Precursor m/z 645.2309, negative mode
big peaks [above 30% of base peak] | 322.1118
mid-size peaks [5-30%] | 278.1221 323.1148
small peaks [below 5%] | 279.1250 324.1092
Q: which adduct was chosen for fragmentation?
[2M-H]-
Assigned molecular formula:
C16H21NO4S
MS2 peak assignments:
322.1118 C16H20NO4S-; 278.1221 C15H20NO2S-
SMILES:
C1CCN(S(=O)(=O)c2ccc3c(c2)CCC3)C(CC(=O)O)C1
Which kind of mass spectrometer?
Bruker timsTOF Pro 2
Collision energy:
20 eV
Collision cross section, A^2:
238.2
